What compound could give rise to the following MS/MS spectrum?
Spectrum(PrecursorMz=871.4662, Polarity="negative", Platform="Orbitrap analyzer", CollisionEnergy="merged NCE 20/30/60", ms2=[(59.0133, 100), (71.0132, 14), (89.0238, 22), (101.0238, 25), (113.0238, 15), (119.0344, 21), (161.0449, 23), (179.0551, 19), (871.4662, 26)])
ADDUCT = [M+HCOO]-
FORMULA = C43H70O15
NAME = Astragaloside II
SMILES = CC(=O)OC1C(OC2CCC34CC35CCC3(C)C(C6(C)CCC(C(C)(C)O)O6)C(O)CC3(C)C5CC(OC3OC(CO)C(O)C(O)C3O)C4C2(C)C)OCC(O)C1O
MAIN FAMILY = Fabaceae
